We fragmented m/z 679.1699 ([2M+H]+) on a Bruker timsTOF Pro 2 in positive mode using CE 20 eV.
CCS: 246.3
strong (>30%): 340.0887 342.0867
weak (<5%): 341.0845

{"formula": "C15H18ClN3O2S", "rdbe": "8"}
